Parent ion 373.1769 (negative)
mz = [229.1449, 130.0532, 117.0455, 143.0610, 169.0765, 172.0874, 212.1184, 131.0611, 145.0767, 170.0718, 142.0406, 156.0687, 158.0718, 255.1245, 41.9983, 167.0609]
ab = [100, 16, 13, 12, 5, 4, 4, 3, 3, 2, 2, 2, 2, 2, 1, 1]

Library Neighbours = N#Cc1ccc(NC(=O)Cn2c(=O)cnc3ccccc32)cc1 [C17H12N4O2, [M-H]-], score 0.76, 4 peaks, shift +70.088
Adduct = [M-H]-
Candidate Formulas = C11H28FN6O5P (-0.3 ppm), C18H28F2N2O2S (+0.6 ppm), C12H28ClFN6O4 (-0.8 ppm), C11H28F2N8S2 (-1.2 ppm), C21H22N6O (-3.6 ppm); 39 CHNOPSFCl formulas within 5 ppm
Formula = C21H22N6O
Fragments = 229.1449 C13H17N4-; 212.1184 C13H14N3-; 172.0874 C10H10N3-; 169.0765 C11H9N2-; 143.0610 C9H7N2-; 131.0611 C8H7N2-; 130.0532 C8H6N2-; 117.0455 C7H5N2-
Groups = tertiary amine; nitrile; urea; benzene ring; piperidine; imidazole
Smiles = CN1CCC(NC(=O)Nc2ccc(C#N)cc2)CC1c1nc2ccccc2[nH]1
Name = Glasdegib
Instrument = Orbitrap ID-X, MSn scans merged into one pseudo-MS2
Collision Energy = merged NCE 20/30/40/60
